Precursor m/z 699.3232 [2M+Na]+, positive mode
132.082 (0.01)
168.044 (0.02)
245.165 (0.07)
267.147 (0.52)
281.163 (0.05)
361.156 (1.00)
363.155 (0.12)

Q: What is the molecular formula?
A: C17H26N2O3S
Q: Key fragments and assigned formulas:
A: 281.163 C16H22N2NaO+, 267.147 C15H20N2NaO+, 245.165 C15H21N2O+
Q: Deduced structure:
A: C1CC(C)CN(C(=O)CNC(CS(C)(=O)=O)c2ccccc2)C1
Q: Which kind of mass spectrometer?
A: Bruker timsTOF Pro 2
Q: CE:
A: 60 eV
Q: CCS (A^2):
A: 265.1
